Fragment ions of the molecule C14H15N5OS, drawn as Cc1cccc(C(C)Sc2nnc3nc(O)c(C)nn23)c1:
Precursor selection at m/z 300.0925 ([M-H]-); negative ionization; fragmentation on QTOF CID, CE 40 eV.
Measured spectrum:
83.9789 / 51
97.9813 / 30
139.9802 / 1000
181.0062 / 836
